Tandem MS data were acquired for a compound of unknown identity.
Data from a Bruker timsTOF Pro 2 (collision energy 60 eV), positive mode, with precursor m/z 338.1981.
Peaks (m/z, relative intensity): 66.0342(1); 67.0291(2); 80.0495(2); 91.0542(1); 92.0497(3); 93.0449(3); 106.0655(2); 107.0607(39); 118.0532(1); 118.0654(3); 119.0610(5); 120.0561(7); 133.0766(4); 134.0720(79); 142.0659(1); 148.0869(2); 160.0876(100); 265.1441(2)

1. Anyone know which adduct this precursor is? [M+H]+
2. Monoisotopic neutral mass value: 337.1903
3. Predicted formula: C19H23N5O
4. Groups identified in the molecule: amide; aniline nitrogen; benzene ring; imidazole; pyrimidine
5. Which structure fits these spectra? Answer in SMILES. CN(C)C(=O)Cc1ccccc1NCc1cn2c(C)cc(C)nc2n1
